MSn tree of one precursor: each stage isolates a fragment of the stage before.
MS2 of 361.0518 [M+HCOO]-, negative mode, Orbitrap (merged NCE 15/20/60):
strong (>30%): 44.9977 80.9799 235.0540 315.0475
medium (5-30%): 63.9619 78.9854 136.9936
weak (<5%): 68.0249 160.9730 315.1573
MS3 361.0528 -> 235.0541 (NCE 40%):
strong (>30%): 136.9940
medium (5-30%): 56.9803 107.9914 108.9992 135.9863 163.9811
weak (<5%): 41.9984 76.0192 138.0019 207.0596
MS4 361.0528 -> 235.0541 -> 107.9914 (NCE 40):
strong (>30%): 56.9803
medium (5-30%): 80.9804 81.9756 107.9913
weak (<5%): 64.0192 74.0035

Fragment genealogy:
C13H17N2O6S2- -(C2H6O4S)-> C11H11N2O2S- -(C6H9NO2)-> C5H2NS-
Suggest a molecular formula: C12H16N2O4S2. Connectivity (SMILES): CS(=O)(=O)c1cc(C(=O)NCC(=O)N2CCCC2)cs1.
